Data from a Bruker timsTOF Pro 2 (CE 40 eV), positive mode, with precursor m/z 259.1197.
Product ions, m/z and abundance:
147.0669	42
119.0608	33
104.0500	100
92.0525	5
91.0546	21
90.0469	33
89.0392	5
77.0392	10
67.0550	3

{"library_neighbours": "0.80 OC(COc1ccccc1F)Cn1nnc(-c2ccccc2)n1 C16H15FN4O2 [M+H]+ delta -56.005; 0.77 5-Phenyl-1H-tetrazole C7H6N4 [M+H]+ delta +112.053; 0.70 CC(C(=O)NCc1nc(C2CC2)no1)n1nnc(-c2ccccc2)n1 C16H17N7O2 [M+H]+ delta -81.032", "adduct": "[M+H]+", "formula": "C13H14N4O2", "precursor_ion": "C13H15N4O2+", "fragments": "147.0669 C7H7N4+; 77.0392 C6H5+; 67.0550 C5H7+", "smiles": "O=C(O)C1(n2nnc(-c3ccccc3)n2)CCCC1", "name": "1-(5-phenyl-2H-1,2,3,4-tetrazol-2-yl)cyclopentane-1-carboxylic acid"}
